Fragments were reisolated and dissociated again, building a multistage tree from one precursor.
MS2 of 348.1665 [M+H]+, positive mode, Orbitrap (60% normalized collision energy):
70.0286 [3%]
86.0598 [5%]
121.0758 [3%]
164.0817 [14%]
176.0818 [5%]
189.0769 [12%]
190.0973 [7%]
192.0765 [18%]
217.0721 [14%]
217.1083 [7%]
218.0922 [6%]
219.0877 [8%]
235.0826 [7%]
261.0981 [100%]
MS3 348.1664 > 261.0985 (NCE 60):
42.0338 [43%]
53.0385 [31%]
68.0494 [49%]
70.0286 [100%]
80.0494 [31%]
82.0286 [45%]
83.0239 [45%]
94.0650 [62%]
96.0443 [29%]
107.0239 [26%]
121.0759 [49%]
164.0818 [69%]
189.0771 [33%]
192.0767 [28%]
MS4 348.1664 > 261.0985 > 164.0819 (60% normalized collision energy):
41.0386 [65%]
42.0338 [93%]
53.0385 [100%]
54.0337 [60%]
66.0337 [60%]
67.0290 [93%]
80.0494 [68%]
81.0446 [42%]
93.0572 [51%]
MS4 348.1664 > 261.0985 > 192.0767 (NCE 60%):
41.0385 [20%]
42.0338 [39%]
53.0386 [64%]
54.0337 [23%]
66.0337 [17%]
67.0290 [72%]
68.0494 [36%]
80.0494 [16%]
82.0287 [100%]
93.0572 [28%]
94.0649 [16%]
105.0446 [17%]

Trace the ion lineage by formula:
C16H22N5O4+ -(C4H9NO)-> C12H13N4O3+
Assigned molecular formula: C16H21N5O4
Structure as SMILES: C1CN(CCn2c(=O)c3c(nc4oc(C)c(C)n43)n(C)c2=O)CCO1
